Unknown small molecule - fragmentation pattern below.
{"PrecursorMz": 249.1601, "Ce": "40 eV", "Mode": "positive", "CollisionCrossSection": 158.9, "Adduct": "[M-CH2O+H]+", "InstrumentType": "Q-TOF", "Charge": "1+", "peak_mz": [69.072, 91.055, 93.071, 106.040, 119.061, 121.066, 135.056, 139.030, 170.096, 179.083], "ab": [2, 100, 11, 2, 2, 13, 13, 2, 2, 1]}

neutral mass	278.1630
precursor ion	C14H21N2O2+
fragments	135.056 C7H7N2O+; 121.066 C8H9O+; 93.071 C7H9+; 91.055 C7H7+
formula	C15H22N2O3
rdbe	6
groups	amide, tertiary amine, benzene ring, morpholine
name	(2R,3S)-2-methyl-4-[2-(2-methylphenoxy)ethyl]morpholine-3-carboxamide
smiles	Cc1ccccc1OCCN1CCOC(C)C1C(N)=O
